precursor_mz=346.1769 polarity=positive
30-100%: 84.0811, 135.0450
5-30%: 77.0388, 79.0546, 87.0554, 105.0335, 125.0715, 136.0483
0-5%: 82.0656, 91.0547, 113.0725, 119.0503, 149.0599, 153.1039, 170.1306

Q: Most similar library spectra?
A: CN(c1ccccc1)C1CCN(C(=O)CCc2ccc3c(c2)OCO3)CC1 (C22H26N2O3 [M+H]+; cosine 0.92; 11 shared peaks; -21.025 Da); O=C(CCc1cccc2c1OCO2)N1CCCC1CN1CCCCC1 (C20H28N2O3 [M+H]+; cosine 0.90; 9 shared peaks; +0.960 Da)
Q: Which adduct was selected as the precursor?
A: [M+H]+
Q: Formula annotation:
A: C18H23N3O4
Q: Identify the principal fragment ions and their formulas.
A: 135.0450 C8H7O2+; 84.0811 C5H10N+; 77.0388 C6H5+
Q: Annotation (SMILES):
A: C1CC(N2CCNC2=O)CCN1C(=O)CCc1ccc2c(c1)OCO2
Q: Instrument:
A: Bruker timsTOF Pro 2
Q: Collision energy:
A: 60 eV
Q: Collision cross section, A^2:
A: 178.9
